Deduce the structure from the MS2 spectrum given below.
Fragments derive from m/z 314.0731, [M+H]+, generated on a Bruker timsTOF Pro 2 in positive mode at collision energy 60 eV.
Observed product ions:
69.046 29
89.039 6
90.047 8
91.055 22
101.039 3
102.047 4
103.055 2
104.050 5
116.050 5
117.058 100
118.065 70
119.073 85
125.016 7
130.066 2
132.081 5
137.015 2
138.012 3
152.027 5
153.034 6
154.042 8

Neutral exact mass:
313.0652
Parent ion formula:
C13H17ClN3O2S+
Main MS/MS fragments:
119.073 C8H9N+; 118.065 C8H8N+; 117.058 C8H7N+; 91.055 C7H7+; 69.046 C3H5N2+
Composition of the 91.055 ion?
C7H7+
Formula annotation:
C13H16ClN3O2S
Structural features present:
sulfonamide, benzene ring, imidazole, aryl chloride
Can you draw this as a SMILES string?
CCS(=O)(=O)NCC(c1ccc(Cl)cc1)n1ccnc1
